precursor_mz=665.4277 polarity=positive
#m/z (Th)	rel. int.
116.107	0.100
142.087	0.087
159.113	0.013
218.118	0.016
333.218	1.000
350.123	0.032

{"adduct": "[2M+H]+", "neutral_mass": "332.2100", "formula": "C19H28N2O3", "fragments": "333.218 C19H29N2O3+; 142.087 C7H12NO2+; 116.107 C6H14NO+", "smiles": "CC1CN(C(=O)NCC2(c3ccccc3)CCOCC2)CC1CO", "name": "(3S,4S)-3-(hydroxymethyl)-4-methyl-N-[(4-phenyloxan-4-yl)methyl]pyrrolidine-1-carboxamide", "instrument": "Bruker timsTOF Pro 2", "collision_energy": "40 eV", "ccs": "259.6"}
